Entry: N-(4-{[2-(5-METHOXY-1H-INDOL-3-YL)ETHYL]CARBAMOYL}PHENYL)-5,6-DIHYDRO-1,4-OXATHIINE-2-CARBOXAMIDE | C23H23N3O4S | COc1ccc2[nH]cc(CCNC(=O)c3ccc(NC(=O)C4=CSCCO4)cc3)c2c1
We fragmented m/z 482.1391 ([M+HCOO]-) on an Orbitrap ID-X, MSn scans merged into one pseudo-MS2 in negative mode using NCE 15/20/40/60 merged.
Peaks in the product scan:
41.9983:12 44.9803:3 44.9976:3 58.9959:6 60.9751:9 72.9751:100 135.0561:3 144.0452:6 145.0532:6 161.0353:19 293.1166:7 308.1399:7 319.0957:10 334.1194:26 365.1325:4 436.1334:49
